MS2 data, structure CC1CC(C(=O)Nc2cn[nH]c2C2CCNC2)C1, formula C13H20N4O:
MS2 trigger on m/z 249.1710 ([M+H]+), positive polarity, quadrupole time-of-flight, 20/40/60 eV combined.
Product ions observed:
69.0700,6
124.0874,16
136.0870,6
149.0825,9
153.1140,47
220.1448,12
231.1607,10
249.1715,100
